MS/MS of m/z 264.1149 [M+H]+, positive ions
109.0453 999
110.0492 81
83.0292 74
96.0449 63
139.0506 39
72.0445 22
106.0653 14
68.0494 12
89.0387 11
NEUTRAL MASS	263.1070
FORMULA	C13H14FN3O2
DIAGNOSTIC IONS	109.0453 = fluorobenzyl
SMILES	Cc1cc(CNC(=O)NCc2ccc(F)cc2)on1
NAME	1-[(4-fluorophenyl)methyl]-3-[(3-methyl-1,2-oxazol-5-yl)methyl]urea
INSTRUMENT	Bruker timsTOF Pro 2
COLLISION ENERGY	40 eV
CCS	159.2
